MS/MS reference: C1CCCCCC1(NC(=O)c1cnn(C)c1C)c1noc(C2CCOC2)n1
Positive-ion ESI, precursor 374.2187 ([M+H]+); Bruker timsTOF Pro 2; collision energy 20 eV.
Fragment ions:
# big peaks
123.056 [C6H7N2O+] 140.082 [C6H10N3O+]
# mid-size peaks
137.108 [C8H13N2+] 234.161 [C13H20N3O+] 235.146 374.220 [C19H28N5O3+]
